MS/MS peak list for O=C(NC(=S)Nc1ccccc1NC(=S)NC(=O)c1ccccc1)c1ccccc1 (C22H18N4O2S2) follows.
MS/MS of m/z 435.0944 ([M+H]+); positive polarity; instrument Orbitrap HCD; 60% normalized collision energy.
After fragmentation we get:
105.0332 [100]; 151.0323 [79]; 122.0598 [14]; 95.0488 [13]; 79.0539 [10]; 85.9691 [4]; 77.0383 [4]; 93.0570 [3]; 44.0130 [3]
